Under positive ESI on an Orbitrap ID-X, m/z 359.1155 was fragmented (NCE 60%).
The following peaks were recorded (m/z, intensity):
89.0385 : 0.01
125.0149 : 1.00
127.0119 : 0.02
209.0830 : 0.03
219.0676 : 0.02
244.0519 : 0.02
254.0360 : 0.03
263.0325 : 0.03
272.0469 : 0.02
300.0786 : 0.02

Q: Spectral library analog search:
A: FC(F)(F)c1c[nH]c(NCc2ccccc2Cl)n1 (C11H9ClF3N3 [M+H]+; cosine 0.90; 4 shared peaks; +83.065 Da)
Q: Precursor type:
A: [M+H]+
Q: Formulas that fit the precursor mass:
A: C19H19ClN2O3 (-0.5 ppm), C12H18F4N4O2S (-1.2 ppm), C10H12F6N8 (-1.9 ppm), C11H19N8O2PS (-2.0 ppm), C19H22Cl2F2 (+4.4 ppm); 47 CHNOPSFCl formulas within 5 ppm
Q: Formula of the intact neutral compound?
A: C19H19ClN2O3
Q: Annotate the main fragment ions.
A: 125.0149 C7H6Cl+
Q: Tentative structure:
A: CCOc1ccc2c(c1)C(NC(C)=O)C(=O)N2Cc1cccc(Cl)c1
Q: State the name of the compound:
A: N-[1-(3-chlorobenzyl)-5-ethoxy-2-oxo-2,3-dihydro-1H-indol-3-yl]acetamide
